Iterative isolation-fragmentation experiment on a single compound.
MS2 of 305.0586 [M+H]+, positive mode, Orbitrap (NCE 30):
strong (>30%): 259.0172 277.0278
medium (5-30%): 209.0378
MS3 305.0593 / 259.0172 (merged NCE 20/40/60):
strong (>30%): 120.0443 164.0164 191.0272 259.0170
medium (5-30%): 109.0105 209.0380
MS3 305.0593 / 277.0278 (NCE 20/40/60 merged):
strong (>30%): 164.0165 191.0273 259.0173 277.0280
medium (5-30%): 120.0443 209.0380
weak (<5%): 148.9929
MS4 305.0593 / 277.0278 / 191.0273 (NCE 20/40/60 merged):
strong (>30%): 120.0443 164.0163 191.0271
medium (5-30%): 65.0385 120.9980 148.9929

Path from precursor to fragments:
C14H13N2O4S+, minus C2H6O gives C12H7N2O3S+
C14H13N2O4S+, minus C2H4 gives C12H9N2O4S+, minus C3H2O3 gives C9H7N2OS+
Q: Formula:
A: C14H12N2O4S
Q: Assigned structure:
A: CCOC(=O)c1cnc2sc3cc(OC)ccc3n2c1=O
Q: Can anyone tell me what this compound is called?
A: ethyl 8-methoxy-4-oxo-4H-pyrimido[2,1-b][1,3]benzothiazole-3-carboxylate
